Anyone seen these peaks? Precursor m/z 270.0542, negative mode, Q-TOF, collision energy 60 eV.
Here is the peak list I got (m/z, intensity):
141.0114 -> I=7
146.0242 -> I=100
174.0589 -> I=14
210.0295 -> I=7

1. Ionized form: [M-H]-
2. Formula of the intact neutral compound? C12H14ClNO4
3. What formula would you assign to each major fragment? 146.0242 C8H4NO2-; 141.0114 C7H6ClO-
4. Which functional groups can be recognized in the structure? carboxylic acid; amide; methoxy; benzene ring; aryl chloride
5. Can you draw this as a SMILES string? CCN(CC(=O)O)C(=O)c1ccc(Cl)c(OC)c1
